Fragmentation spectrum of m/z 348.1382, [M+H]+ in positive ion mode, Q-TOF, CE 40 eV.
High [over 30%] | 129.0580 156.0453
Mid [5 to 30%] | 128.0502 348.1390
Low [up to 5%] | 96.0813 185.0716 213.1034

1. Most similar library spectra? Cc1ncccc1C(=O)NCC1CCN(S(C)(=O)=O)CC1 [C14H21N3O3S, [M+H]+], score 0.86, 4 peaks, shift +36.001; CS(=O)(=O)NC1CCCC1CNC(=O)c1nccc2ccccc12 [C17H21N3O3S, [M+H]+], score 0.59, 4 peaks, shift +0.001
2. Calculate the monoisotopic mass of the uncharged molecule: 347.1304
3. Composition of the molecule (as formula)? C17H21N3O3S
4. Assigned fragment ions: 185.0716 C11H9N2O+; 156.0453 C10H6NO+; 129.0580 C9H7N+; 128.0502 C9H6N+; 96.0813 C6H10N+
5. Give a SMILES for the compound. CS(=O)(=O)N1CCC(CNC(=O)c2ccc3ncccc3c2)CC1
6. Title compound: N-[(1-methanesulfonylpiperidin-4-yl)methyl]quinoline-6-carboxamide
